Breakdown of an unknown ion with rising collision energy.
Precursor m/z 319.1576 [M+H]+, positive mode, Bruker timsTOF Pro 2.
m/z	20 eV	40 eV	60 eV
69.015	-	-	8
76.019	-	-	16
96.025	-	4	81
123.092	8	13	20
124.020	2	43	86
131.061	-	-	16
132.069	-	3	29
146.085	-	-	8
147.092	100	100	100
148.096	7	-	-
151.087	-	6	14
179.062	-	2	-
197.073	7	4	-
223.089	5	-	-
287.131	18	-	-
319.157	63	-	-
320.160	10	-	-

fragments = 287.131 C15H16FN4O+; 132.069 C8H8N2+; 124.020 C6H3FNO+; 96.025 C5H3FN+
formula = C16H19FN4O2
name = 4-[(2S,4R)-2-(4,5-dimethyl-1H-imidazol-2-yl)-4-methoxypyrrolidine-1-carbonyl]-3-fluoropyridine
smiles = Cc1nc(C2CC(OC)CN2C(=O)c2ccncc2F)[nH]c1C
